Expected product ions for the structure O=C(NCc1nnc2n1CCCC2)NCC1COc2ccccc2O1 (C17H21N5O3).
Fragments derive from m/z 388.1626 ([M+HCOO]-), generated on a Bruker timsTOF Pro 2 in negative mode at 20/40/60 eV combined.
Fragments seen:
108.023 96
109.030 999 C6H5O2-
164.072 220 C9H10NO2-
342.158 717 C17H20N5O3-
CCS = 195.4
